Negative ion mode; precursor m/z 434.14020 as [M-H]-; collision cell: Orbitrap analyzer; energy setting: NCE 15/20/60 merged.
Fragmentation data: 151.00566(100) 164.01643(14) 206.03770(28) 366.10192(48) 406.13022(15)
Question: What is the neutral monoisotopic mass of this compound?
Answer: 435.1477
Question: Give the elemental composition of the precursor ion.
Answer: C21H20N7O2S-
Question: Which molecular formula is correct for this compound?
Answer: C21H21N7O2S
Question: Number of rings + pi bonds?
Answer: 15
Question: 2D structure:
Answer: c1cccc2cc(C(=O)NCCNC(=O)c3c(-n4cnnn4)sc4c3CCC4)n(C)c12
